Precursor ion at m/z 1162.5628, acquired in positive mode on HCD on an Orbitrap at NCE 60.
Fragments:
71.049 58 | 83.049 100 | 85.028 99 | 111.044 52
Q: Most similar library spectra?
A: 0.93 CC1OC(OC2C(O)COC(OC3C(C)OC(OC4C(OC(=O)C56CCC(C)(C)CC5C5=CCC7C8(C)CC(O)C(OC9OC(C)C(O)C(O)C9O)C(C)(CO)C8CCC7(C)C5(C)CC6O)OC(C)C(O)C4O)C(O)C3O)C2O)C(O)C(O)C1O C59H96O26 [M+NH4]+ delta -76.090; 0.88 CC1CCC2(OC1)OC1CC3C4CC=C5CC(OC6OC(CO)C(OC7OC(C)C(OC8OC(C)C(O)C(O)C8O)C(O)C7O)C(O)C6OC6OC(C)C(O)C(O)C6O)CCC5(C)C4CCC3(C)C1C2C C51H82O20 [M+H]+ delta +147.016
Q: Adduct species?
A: [M+NH4]+
Q: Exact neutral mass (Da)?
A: 1144.5302
Q: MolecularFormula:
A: C55H84O25
Q: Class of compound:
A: Terpene glycosides
Q: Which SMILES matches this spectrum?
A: CC(=O)OC1C(C)OC(OC(=O)C23CCC(C)(C)CC2C2=CCC4C5(C)CC(O)C(OC6OC(C(=O)O)C(O)C(O)C6O)C(C)(C(=O)O)C5CCC4(C)C2(C)CC3)C(OC2OC(C)C(O)C(O)C2O)C1OC1OCC(O)(CO)C1O
